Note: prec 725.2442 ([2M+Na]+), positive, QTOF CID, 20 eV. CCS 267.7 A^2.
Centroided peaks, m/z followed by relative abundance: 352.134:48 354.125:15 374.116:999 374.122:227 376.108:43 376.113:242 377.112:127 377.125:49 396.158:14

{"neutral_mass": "351.1262", "formula": "C16H19ClFN5O"}
